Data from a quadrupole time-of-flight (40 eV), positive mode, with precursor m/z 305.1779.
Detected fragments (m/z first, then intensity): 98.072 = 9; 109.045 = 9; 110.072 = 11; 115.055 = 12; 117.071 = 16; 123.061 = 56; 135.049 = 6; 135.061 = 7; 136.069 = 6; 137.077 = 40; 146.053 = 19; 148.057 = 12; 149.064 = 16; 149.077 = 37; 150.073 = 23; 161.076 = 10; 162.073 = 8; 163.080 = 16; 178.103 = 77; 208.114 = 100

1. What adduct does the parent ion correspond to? [M+H]+
2. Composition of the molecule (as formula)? C16H21FN4O
3. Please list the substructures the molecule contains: tertiary amine, benzene ring, morpholine, aryl fluoride
4. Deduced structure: CCn1nncc1CN1CCOC(c2ccc(F)c(C)c2)C1
5. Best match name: 4-[(1-ethyl-1H-1,2,3-triazol-5-yl)methyl]-2-(4-fluoro-3-methylphenyl)morpholine
